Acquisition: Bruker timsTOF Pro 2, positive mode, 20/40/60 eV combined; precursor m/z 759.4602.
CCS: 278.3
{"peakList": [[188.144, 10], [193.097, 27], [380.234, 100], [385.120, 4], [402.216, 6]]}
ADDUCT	[2M+H]+
FORMULA	C23H29N3O2
SMILES	Cc1nc(C(C)(C)C)[nH]c(=O)c1C(=O)N1C2CCC1CC(c1ccccc1)C2
